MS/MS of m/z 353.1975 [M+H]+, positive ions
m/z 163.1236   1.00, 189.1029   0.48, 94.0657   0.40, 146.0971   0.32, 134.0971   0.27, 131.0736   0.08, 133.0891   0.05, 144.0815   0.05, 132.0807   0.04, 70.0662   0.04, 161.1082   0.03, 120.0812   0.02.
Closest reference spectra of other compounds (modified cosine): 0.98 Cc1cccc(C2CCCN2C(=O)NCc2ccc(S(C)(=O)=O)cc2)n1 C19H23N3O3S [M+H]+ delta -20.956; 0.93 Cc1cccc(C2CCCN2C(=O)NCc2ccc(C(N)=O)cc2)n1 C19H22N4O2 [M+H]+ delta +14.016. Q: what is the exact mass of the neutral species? 352.1899. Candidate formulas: C20H24N4O2 (+0.8 ppm), C15H27F3N4S (-1.8 ppm), C18H29N2O3P (-3.8 ppm); 39 CHNOPSFCl formulas within 10 ppm. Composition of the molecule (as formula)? C20H24N4O2. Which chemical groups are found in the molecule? amide; urea; benzene ring; pyridine; pyrrolidine. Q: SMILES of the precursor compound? Cc1cccc(C2CCCN2C(=O)NCCc2cccc(C(N)=O)c2)n1. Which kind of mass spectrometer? Bruker timsTOF Pro 2. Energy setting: 40 eV. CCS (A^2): 175.8.
